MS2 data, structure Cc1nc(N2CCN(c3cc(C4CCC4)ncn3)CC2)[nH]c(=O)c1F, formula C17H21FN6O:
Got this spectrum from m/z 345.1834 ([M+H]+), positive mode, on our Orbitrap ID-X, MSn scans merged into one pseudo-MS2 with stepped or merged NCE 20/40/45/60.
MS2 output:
  44.0495=6 [C2H6N+]
  51.0229=6 [C4H3+]
  72.0243=3
  78.0337=23
  121.0759=5 [C7H9N2+]
  122.0711=6 [C6H8N3+]
  148.0867=66 [C8H10N3+]
  153.0457=4 [C7H6FN2O+]
  170.0724=20 [C7H9FN3O+]
  174.1026=3 [C10H12N3+]
  176.1182=7 [C10H14N3+]
  196.0879=19 [C9H11FN3O+]
  317.1519=43 [C15H18FN6O+]
  345.1829=100 [C17H22FN6O+]
